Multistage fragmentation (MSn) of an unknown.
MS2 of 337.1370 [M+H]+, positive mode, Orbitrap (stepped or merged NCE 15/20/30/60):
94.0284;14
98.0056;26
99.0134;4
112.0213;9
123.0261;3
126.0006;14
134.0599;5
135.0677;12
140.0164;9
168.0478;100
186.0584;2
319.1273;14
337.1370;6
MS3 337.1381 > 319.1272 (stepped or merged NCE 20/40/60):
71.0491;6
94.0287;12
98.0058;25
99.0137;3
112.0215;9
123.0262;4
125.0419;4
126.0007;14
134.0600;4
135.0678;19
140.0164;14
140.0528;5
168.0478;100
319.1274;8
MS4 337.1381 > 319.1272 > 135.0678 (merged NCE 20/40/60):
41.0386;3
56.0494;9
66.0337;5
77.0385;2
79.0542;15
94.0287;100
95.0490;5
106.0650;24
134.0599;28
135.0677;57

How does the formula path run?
C17H22FN2O2S+ -(H2O)-> C17H20FN2OS+ -(C9H11FNS)-> C8H9NO+
{"formula": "C17H21FN2O2S", "smiles": "CC(O)(CNCc1cnc(C2CCCO2)s1)c1ccc(F)cc1"}
